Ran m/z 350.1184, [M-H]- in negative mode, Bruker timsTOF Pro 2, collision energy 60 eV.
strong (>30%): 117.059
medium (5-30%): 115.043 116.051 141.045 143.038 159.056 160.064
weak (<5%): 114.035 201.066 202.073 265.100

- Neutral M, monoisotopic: 351.1253
- Formula, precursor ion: C16H20N3O4S-
- Top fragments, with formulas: 160.064 C9H8N2O-, 117.059 C8H7N-, 116.051 C8H6N-
- Looking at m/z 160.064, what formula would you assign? C9H8N2O-
- Seeing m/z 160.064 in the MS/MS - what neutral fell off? C7H12NO3S
- Formula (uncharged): C16H21N3O4S
- How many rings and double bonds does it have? 8
- Which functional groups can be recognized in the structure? imide, aniline nitrogen, sulfonamide, benzene ring, piperidine
- Compound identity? N-[4-(2,6-dioxopiperidin-4-yl)phenyl]piperidine-1-sulfonamide
- Deduced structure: O=S(=O)(Nc1ccc(C2CC(=O)NC(=O)C2)cc1)N1CCCCC1
